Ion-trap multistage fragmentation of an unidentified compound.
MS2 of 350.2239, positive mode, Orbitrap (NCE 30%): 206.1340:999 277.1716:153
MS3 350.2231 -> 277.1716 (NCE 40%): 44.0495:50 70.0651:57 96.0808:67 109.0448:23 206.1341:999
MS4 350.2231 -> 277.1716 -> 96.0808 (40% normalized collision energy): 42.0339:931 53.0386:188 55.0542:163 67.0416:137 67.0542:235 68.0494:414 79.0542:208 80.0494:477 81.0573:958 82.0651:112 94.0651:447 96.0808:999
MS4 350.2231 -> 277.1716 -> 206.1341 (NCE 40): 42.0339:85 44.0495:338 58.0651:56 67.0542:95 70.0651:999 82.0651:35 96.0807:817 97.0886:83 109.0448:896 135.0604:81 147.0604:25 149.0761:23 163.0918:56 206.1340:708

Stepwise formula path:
C19H29FN3O2+ -(C3H7NO)-> C16H22FN2O+ -(C10H12FNO)-> C6H10N+
C19H29FN3O2+ -(C3H7NO)-> C16H22FN2O+ -(C3H5NO)-> C13H17FN+
ADDUCT	[M+H]+
FORMULA	C19H28FN3O2
SMILES	CN(C)C(=O)C(C)NC(=O)CN1CCC(Cc2cccc(F)c2)CC1
